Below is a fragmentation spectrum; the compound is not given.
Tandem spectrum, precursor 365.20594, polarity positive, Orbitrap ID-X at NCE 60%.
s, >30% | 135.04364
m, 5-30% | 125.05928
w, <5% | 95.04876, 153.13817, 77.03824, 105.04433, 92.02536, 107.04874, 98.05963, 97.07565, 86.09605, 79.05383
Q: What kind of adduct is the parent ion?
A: [M+H]+
Q: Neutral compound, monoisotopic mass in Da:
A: 364.1998
Q: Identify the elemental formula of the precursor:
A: C19H29N2O5+
Q: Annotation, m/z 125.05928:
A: C7H9O2+
Q: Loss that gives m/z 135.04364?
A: C11H22N2O3
Q: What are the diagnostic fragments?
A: 135.04364 = methylenedioxybenzyl or methoxybenzoyl; 77.03824 = phenyl
Q: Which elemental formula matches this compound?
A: C19H28N2O5
Q: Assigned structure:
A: COC(=O)C(CC(C)C)NC(=O)CCCNC(=O)c1ccc(OC)cc1
